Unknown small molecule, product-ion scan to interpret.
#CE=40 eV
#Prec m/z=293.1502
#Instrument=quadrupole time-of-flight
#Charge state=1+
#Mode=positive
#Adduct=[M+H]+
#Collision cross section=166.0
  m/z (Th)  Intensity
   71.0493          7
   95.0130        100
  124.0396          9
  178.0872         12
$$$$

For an [M+H]+ ion, the uncharged species has mass 293.1502 - 1.0073 = 292.1429 Da.
Considering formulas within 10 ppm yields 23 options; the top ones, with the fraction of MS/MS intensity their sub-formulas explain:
C8H20N8O2S -0.2 ppm, 100%
C15H20N2O4 +2.1 ppm, 100%
C9H21N6O3P +5.6 ppm, 100%
Equal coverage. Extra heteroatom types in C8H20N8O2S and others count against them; C15H20N2O4 stands (+2.1 ppm, RDBE 7).
Consistent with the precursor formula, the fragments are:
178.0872 C10H12NO2+, loss of C5H9NO2
124.0396 C6H6NO2+, loss of C9H15NO2
95.0130 C5H3O2+, loss of C10H18N2O2
71.0493 C4H7O+, loss of C11H14N2O3
Bond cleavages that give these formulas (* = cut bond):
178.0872 *C1CCN(C(=O)c2ccco2)CC1
95.0130 *C(=O)c1ccco1
71.0493 *C1CCCO1
The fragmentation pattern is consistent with O=C(NC1CCN(C(=O)c2ccco2)CC1)C1CCCO1, formula C15H20N2O4.
Stereochemistry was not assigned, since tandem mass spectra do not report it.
